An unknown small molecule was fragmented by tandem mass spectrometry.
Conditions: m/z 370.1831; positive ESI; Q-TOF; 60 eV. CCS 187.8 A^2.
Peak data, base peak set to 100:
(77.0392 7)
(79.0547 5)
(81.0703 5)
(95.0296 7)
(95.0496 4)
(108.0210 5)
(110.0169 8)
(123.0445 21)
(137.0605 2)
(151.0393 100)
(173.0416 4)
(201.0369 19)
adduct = [M+H]+
formula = C19H25F2NO4
groups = amide; methoxy; benzene ring; morpholine
smiles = COc1cc(C(=O)N2CC(C)(C)OC3(CCCC3)C2)ccc1OC(F)F
name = 9-[4-(difluoromethoxy)-3-methoxybenzoyl]-7,7-dimethyl-6-oxa-9-azaspiro[4.5]decane
